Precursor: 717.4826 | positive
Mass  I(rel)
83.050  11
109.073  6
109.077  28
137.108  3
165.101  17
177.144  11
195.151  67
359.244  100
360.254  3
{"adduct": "[2M+H]+", "neutral_mass": "358.2369", "formula": "C20H30N4O2", "fragments": "359.244 C20H31N4O2+, 195.151 C11H19N2O+, 165.101 C9H13N2O+, 137.108 C8H13N2+, 109.077 C6H9N2+, 83.050 C5H7O+", "groups": "amide, piperazine, pyrrolidine, pyrazole", "smiles": "Cc1[nH]nc(C)c1CC(C)C(=O)N1C2CCC1CN(C(=O)C1(C)CC1)C2", "instrument": "Bruker timsTOF Pro 2", "collision_energy": "60 eV", "ccs": "259.6"}
